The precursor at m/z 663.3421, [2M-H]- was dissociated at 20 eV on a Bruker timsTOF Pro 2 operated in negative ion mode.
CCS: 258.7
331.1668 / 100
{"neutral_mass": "332.1736", "formula": "C18H24N2O4", "fragments": "331.1668 C18H23N2O4-"}
